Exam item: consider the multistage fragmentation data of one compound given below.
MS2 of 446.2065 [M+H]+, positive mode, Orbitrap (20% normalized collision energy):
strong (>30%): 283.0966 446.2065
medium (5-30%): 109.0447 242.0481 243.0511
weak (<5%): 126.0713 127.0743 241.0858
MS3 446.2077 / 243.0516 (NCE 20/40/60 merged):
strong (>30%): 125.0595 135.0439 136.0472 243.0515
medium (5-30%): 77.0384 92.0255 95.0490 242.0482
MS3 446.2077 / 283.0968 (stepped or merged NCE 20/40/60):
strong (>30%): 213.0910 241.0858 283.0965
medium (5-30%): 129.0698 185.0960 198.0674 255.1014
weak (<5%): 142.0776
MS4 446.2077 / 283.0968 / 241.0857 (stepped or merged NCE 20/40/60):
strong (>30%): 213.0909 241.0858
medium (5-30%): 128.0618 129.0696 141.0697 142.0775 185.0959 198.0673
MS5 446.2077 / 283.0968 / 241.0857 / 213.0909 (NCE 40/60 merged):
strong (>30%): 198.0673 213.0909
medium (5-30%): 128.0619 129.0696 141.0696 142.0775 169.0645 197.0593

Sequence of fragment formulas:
C26H28N3O4+, minus C9H13N3 gives C17H15O4+, minus C2H2O gives C15H13O3+, minus CO gives C14H13O2+
{"formula": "C26H27N3O4", "class": "Coumarins and derivatives", "smiles": "Cc1oc2cc3oc(=O)c(CCC(=O)N4CCN(c5ccccn5)CC4)c(C)c3cc2c1C"}
